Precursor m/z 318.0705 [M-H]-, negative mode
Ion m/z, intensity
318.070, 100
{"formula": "C18H13N3OS", "instrument": "Orbitrap ID-X", "collision_energy": "NCE 20%"}
